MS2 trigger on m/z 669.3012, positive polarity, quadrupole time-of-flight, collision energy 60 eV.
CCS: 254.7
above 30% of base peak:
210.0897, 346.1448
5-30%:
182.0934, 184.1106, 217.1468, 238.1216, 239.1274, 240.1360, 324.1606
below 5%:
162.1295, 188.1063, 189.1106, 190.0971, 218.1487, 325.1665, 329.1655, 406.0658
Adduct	[2M+Na]+
Formula	C17H25NO3S
Smiles	CCc1cccc2c1N(C(=O)C(C)S(=O)(=O)C(C)C)CCC2
